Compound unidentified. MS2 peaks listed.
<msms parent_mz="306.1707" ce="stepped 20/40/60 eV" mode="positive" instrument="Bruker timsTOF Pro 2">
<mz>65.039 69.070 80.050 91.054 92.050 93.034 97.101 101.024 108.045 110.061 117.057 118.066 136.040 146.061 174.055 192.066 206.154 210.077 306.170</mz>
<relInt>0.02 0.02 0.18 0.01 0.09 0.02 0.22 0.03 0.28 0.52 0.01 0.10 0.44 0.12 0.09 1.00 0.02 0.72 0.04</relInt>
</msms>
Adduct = [M+H]+
Formula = C17H23NO4
Smiles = c1ccc(NC(=O)C(C)C(=O)O)c(OCC2CCCCC2)c1
